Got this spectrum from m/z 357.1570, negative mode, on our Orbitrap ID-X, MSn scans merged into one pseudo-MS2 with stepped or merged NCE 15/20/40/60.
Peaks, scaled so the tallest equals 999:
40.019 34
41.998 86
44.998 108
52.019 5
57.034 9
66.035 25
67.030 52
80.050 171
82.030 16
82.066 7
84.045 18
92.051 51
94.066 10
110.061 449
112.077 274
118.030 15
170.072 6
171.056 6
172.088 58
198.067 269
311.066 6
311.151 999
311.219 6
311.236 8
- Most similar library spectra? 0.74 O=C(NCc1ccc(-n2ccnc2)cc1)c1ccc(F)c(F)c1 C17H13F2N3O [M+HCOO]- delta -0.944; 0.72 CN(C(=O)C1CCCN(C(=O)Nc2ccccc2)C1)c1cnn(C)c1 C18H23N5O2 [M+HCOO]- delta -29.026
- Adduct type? [M+HCOO]-
- Formula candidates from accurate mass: C17H20N4O2 (+0.5 ppm), C13H25FO7 (+1.2 ppm), C10H20N10S (-1.6 ppm); 16 CHNOPSFCl formulas within 5 ppm
- Proposed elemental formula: C17H20N4O2
- Which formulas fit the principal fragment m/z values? 311.151 C17H19N4O2-; 112.077 C6H10NO-; 110.061 C6H8NO-
- Neutral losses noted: CH2O2 (formic acid from the adduct) to 311.151
- Motif-indicating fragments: 41.998 = cyanate
- What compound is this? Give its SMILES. c1cc(Cn2cccn2)cc(NC(=O)N2C3CCC2COC3)c1
